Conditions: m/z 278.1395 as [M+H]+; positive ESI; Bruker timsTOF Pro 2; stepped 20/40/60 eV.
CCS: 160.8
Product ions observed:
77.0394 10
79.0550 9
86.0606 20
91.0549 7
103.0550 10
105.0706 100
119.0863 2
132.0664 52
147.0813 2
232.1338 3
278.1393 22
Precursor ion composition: C15H20NO4+
Main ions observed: 132.0664 C5H10NO3+; 105.0706 C8H9+; 103.0550 C8H7+; 86.0606 C4H8NO+; 77.0394 C6H5+
What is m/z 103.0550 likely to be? C8H7+
So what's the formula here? C15H19NO4
Identify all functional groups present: carboxylic acid, amide, benzene ring, morpholine
2D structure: CC(CC(=O)N1CCOC(C(=O)O)C1)c1ccccc1
